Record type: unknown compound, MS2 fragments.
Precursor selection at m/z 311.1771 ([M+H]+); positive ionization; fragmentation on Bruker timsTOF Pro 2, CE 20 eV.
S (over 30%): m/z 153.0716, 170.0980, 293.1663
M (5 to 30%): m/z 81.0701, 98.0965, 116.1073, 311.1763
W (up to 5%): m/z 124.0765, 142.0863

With [M+H]+ as the ion type, we get M = 311.1771 - 1.0073 = 310.1698.
Note: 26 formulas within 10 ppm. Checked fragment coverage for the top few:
C16H23FN2O3 +1.8 ppm, 100%
C19H22N2O2 +5.5 ppm, 100%
C9H20F2N8O2 +6.8 ppm, 78%
Tied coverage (C16H23FN2O3 / C19H22N2O2). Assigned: C16H23FN2O3 | +1.8 ppm | RDBE 6
Top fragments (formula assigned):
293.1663 C16H22FN2O2+, loss of water (H2O)
170.0980 C9H13FNO+, loss of C7H11NO2
153.0716 C9H10FO+, loss of C7H14N2O2
116.1073 C6H14NO+, loss of C10H10FNO2
98.0965 C6H12N+, loss of C10H12FNO3
81.0701 C6H9+, loss of C10H15FN2O3
Annotated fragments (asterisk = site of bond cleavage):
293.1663 *C1CCC(CNC(=O)NCCc2ccc(F)c(OC)c2)C1
170.0980 *NCCc1ccc(F)c(OC)c1
153.0716 *CCc1ccc(F)c(OC)c1
116.1073 *NCC1CCC(O)C1
The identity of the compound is COc1cc(CCNC(=O)NCC2CCC(O)C2)ccc1F, formula C16H23FN2O3.
